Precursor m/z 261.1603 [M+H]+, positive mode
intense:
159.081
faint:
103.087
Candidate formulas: C15H20N2O2 (+2.1 ppm), C10H20F4N2O (+7.1 ppm), C8H17FN8O (+8.0 ppm); 8 CHNOPSFCl formulas within 10 ppm. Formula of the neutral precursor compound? C15H20N2O2. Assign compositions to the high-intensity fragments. 159.081 C11H11O+; 103.087 C4H11N2O+. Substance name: 2-(dimethylamino)-N-[(1S)-1-(3-methyl-1-benzofuran-2-yl)ethyl]acetamide. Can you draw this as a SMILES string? Cc1c(C(C)NC(=O)CN(C)C)oc2ccccc12. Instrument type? Bruker timsTOF Pro 2. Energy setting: 20 eV. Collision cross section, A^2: 170.0.
